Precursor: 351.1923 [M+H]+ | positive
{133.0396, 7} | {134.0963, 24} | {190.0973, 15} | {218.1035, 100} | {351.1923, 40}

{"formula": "C19H22N6O", "smiles": "CC(CNC(=O)c1cnc2c(c1)nnn2C)N1CCc2ccccc2C1", "name": "3-methyl-N-[2-(1,2,3,4-tetrahydroisoquinolin-2-yl)propyl]-3H-[1,2,3]triazolo[4,5-b]pyridine-6-carboxamide", "instrument": "Orbitrap ID-X", "collision_energy": "NCE 20%"}
